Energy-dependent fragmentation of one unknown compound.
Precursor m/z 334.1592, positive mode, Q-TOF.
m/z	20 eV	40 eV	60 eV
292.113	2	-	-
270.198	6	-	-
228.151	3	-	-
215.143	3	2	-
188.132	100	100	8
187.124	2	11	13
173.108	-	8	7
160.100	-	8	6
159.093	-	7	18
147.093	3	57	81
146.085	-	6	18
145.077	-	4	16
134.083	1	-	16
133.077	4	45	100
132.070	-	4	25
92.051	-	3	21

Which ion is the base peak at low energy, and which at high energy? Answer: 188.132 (C12H16N2+) and 133.077 (C8H9N2+), respectively.
ADDUCT: [M+H]+
FRAGMENTS: 188.132 C12H16N2+, 187.124 C12H15N2+, 159.093 C10H11N2+, 147.093 C9H11N2+, 146.085 C9H10N2+, 145.077 C9H9N2+, 133.077 C8H9N2+, 132.070 C8H8N2+
FORMULA: C17H23N3O2S
SMILES: N#CCCCCS(=O)(=O)N1CCN(CC2CC2)c2ccccc21
